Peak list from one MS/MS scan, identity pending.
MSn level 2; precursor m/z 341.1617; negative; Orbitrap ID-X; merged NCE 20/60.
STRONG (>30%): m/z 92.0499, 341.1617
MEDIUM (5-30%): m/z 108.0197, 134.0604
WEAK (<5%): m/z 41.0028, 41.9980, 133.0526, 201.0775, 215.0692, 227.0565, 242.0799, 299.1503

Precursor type [M-H]-; M(neutral) = 341.1617 + 1.0073 = 342.1690 Da.
Even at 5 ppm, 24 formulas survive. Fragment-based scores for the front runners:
C18H22N4O3 -0.6 ppm, 100%
C13H23ClN8O +1.9 ppm, 99%
C11H22N10OS -2.6 ppm, 100%
Rather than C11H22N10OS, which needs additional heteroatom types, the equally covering C18H22N4O3 is selected (-0.6 ppm, RDBE 10).
Explained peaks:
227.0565 C11H7N4O2-, loss of C7H14O
134.0604 C8H8NO-, loss of C10H13N3O2
108.0197 C4H2N3O-, loss of C14H19NO2
92.0499 C6H6N-, loss of C12H15N3O3
Likely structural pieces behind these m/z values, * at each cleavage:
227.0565 *C(=O)Nc1ccc(C(=O)Nc2cnn(*)c2)cc1
134.0604 *c1ccc(NC(C)=O)cc1
108.0197 *C(=O)Nc1cnn(*)c1
92.0499 *Nc1ccc(*)cc1
In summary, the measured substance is CC(=O)Nc1ccc(C(=O)Nc2cnn(CC3CCOCC3)c2)cc1, of composition C18H22N4O3.
